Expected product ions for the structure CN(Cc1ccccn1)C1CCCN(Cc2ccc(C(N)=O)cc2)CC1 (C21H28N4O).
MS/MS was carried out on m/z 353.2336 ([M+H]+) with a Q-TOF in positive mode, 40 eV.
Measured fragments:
strong (>30%): 134.0606 [C8H8NO+] 231.1499 [C14H19N2O+]
medium (5-30%): 96.0812 [C6H10N+] 106.0655 [C7H8N+] 177.1027 [C10H13N2O+]
weak (<5%): 203.1190 [C12H15N2O+] 214.1239 [C14H16NO+]
CCS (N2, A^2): 184.8
